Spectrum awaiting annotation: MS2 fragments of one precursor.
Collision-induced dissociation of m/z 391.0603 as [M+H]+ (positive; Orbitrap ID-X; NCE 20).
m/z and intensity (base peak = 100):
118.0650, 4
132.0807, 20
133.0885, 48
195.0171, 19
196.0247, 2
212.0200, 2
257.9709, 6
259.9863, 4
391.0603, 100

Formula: C18H18N2O2S3
Smiles: Cc1csc(-c2cc(S(=O)(=O)N3c4ccccc4CC3C)c(C)s2)n1
